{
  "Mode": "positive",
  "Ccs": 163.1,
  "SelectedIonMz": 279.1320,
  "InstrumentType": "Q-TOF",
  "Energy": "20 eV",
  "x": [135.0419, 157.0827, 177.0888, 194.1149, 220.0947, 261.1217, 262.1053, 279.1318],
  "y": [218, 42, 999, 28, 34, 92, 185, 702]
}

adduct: [M+H]+
fragments: 262.1053 C12H15F3NO2+; 261.1217 C12H16F3N2O+; 177.0888 C9H12F3+; 157.0827 C9H11F2+; 135.0419 C6H6F3+
formula: C12H17F3N2O2
rdbe: 4
groups: amide; trifluoromethyl
smiles: NC(=O)CC(=O)NC12CCC(C(F)(F)F)(CC1)CC2
